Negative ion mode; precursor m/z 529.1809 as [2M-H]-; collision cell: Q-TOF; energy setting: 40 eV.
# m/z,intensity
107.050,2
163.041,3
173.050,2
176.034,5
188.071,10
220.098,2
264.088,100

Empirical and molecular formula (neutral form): C13H15NO5. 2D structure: C1CC1(NC(=O)c1ccc(OC)cc1OC)C(=O)O.
